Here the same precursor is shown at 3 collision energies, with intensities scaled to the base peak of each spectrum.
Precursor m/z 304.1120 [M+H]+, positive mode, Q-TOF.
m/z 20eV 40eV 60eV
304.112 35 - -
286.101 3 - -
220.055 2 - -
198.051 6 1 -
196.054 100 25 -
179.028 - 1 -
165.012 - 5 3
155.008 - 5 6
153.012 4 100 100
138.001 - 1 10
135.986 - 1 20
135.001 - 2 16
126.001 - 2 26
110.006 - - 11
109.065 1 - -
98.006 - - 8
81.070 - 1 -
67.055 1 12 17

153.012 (C6H5N2OS+) becomes the base peak at high energy, while 196.054 (C8H10N3OS+) holds that role at low energy.
Question: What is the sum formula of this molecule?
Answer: C15H17N3O2S
Question: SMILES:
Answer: CN(Cc1nc2ccsc2c(=O)[nH]1)C(=O)CC1C=CCC1
